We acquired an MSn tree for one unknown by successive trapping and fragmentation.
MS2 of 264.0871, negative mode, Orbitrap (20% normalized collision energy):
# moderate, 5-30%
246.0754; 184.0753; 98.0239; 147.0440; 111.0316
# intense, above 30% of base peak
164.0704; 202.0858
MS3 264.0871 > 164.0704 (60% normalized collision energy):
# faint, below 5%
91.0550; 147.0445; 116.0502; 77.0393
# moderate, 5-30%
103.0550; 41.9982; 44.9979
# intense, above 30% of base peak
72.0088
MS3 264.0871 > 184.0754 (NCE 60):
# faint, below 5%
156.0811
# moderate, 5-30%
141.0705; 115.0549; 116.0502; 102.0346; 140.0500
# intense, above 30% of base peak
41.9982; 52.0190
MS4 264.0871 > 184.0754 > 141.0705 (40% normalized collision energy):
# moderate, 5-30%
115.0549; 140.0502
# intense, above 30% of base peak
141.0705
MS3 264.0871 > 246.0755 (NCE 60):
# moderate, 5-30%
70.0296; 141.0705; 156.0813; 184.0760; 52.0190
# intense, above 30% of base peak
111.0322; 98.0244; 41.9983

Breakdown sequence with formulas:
C13H14NO5- -(C4H4O3)-> C9H10NO2-
C13H14NO5- -(CH4O4)-> C12H10NO- -(CHNO)-> C11H9-
C13H14NO5- -(H2O)-> C13H12NO4-
adduct	[M-H]-
formula	C13H15NO5
name	Succinic acid L-phenylalanine
smiles	C(CC(=O)NC(Cc1ccccc1)C(=O)O)C(=O)O
